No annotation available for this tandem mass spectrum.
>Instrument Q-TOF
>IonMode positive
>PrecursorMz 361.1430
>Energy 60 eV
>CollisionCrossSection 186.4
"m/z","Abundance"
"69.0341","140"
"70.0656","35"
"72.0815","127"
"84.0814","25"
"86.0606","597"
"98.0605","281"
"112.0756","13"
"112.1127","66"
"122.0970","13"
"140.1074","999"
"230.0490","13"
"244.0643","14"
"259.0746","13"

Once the [M+H]+ adduct is accounted for, M = 361.1430 - 1.0073 = 360.1357 Da.
Only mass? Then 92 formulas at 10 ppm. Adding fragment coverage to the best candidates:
C13H18F2N6O4 -0.1 ppm, 100%
C15H24N2O6S +0.6 ppm, 100%
C18H21ClN4O2 +1.2 ppm, 100%
No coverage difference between C18H21ClN4O2 and C13H18F2N6O4 was observed; formula = C18H21ClN4O2 (+1.2 ppm, RDBE 10).
My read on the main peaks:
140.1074 C8H14NO+, loss of C10H8ClN3O
112.1127 C7H14N+, loss of C11H8ClN3O2
98.0605 C5H8NO+, loss of C13H14ClN3O
86.0606 C4H8NO+, loss of C14H14ClN3O
72.0815 C4H10N+, loss of C14H12ClN3O2; valine immonium
70.0656 C4H8N+, loss of C14H14ClN3O2; pyrrolinium (proline/pyrrolidine immonium)
69.0341 C4H5O+, loss of C14H17ClN4O
Give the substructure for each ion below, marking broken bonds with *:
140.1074 *C(C(C)C)N1CCCC1=O
86.0606 *N1CCCC1=O
69.0341 *CCCC(*)=O
The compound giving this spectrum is N-[1-(2-chlorophenyl)-1H-pyrazol-3-yl]-3-methyl-2-(2-oxopyrrolidin-1-yl)butanamide, C18H21ClN4O2, SMILES CC(C)C(C(=O)Nc1ccn(-c2ccccc2Cl)n1)N1CCCC1=O.
